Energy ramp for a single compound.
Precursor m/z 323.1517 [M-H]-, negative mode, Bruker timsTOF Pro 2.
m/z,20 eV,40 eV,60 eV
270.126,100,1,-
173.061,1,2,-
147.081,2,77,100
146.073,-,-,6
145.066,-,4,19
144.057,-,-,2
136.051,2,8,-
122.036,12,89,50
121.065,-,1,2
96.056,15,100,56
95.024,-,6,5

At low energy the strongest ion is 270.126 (C15H16N3O2-), but at high energy 147.081 (C10H11O-) outgrows it.
Fragments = 270.126 C15H16N3O2-, 147.081 C10H11O-, 145.066 C10H9O-, 122.036 C5H4N3O-, 96.056 C4H6N3-
Formula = C18H20N4O2
Smiles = Cc1cc(NC(=O)C2Cc3cc(C)c(C)cc3O2)n(CCC#N)n1
Name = N-[1-(2-cyanoethyl)-3-methyl-1H-pyrazol-5-yl]-5,6-dimethyl-2,3-dihydro-1-benzofuran-2-carboxamide
